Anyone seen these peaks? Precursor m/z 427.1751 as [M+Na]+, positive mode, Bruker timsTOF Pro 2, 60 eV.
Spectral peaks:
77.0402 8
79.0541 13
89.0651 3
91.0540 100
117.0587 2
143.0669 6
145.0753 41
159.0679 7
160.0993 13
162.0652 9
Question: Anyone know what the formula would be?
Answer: C23H24N4O3
Question: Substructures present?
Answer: ester; amide; benzene ring; pyrazole; pyrimidine
Question: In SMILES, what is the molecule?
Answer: Cc1ccn2ncc(C(=O)NC3C4CCC(C4)C3C(=O)OCc3ccccc3)c2n1
